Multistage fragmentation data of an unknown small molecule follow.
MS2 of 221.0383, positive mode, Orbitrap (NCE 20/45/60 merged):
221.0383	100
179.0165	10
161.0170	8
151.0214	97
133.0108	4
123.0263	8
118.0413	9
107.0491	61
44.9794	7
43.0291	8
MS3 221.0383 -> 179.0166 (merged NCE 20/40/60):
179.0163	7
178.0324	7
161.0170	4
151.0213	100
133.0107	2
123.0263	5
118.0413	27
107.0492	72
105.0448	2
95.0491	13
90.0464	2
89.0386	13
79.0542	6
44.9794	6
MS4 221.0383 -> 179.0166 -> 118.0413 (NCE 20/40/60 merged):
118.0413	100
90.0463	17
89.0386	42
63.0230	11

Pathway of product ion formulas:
C10H9N2O2S+ -(CH2N2)-> C9H7O2S+ -(CHOS)-> C8H6O+
Adduct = [M+H]+
Formula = C10H8N2O2S
Class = Phenols / 1-hydroxy-2-unsubstituted benzenoids
Smiles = NC1=NC(=O)C(=Cc2ccc(O)cc2)S1
